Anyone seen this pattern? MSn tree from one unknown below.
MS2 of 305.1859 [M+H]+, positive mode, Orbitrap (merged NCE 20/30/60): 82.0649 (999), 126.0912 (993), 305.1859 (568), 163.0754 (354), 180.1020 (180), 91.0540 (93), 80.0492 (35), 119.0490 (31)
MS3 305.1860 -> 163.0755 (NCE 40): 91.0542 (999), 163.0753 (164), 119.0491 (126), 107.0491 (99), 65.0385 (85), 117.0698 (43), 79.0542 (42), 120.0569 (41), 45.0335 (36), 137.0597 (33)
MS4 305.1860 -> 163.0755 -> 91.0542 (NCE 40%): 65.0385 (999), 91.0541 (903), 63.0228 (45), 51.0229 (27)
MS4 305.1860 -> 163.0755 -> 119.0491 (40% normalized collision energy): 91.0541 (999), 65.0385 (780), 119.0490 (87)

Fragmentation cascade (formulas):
C17H25N2O3+ -(C7H14N2O)-> C10H11O2+ -(C3H4O2)-> C7H7+
C17H25N2O3+ -(C7H14N2O)-> C10H11O2+ -(C2H4O)-> C8H7O+
1. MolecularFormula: C17H24N2O3
2. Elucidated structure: O=C(CCC1CCNC1)NCCc1ccc2c(c1)OCCO2
